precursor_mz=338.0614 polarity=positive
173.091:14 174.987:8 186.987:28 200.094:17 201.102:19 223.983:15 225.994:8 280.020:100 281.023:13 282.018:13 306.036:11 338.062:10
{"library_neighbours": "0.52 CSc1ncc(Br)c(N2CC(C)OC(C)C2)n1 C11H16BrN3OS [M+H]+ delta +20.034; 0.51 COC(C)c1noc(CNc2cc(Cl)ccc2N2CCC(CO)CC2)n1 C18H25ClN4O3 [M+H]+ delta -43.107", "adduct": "[M+H]+", "formula": "C13H16BrN5O", "neutral_losses": "CH4O (methanol) to 306.036", "groups": "methoxy; pyrazole; pyrimidine; aryl bromide", "smiles": "COC1CN(c2cc(-n3nc(C)c(Br)c3C)ncn2)C1", "instrument": "Bruker timsTOF Pro 2", "collision_energy": "40 eV", "ccs": "172.6"}
